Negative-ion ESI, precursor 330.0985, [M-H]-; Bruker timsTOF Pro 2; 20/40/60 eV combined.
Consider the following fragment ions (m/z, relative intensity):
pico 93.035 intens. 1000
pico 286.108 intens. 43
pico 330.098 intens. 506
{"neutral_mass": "331.1056", "formula": "C17H17NO6", "fragments": "286.108 C16H16NO4-; 93.035 C6H5O-", "groups": "carboxylic acid; amide; benzene ring; morpholine; furan", "smiles": "O=C(O)C1CN(C(=O)c2occc2COc2ccccc2)CCO1", "name": "4-[3-(phenoxymethyl)furan-2-carbonyl]morpholine-2-carboxylic acid"}
